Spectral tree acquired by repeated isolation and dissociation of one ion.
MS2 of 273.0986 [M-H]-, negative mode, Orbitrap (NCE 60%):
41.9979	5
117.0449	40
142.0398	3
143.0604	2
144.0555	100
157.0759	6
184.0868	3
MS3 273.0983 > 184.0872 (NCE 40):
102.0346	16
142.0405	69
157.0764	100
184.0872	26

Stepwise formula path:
C13H13N4O3- -(C2H3NO3)-> C11H10N3-
Write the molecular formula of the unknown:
C13H14N4O3
Canonical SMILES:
NC(=O)CCC(Nc1ncnc2ccccc12)C(=O)O
